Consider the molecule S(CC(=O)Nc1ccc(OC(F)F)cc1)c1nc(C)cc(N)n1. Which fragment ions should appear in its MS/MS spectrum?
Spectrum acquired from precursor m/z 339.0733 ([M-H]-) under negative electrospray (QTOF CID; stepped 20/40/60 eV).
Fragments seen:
- m/z = 265.0913 | i = 1.00
- m/z = 183.0379 | i = 0.23
- m/z = 106.0412 | i = 0.21
- m/z = 180.0239 | i = 0.18
- m/z = 163.0314 | i = 0.14
- m/z = 115.0306 | i = 0.13
- m/z = 132.0330 | i = 0.09
- m/z = 140.0289 | i = 0.08
- m/z = 339.0746 | i = 0.06
- m/z = 72.9755 | i = 0.05
- m/z = 214.0859 | i = 0.05
- m/z = 143.0249 | i = 0.05
- m/z = 154.0441 | i = 0.03
- m/z = 107.0389 | i = 0.03
- m/z = 158.0421 | i = 0.02
Collision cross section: 176.2
